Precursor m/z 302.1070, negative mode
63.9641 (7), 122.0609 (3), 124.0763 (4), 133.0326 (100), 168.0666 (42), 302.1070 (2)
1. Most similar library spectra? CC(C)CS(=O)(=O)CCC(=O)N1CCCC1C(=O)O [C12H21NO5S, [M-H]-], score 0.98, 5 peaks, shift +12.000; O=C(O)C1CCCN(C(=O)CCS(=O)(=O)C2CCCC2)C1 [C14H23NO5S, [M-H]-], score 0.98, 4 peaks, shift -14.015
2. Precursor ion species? [M-H]-
3. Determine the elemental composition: C13H21NO5S
4. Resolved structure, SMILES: C1CCC(S(=O)(=O)CCC(=O)N2CCCC2C(=O)O)C1
5. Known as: 1-[3-(cyclopentanesulfonyl)propanoyl]pyrrolidine-2-carboxylic acid
6. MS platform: Bruker timsTOF Pro 2
7. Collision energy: 20/40/60 eV combined
8. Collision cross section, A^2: 166.2
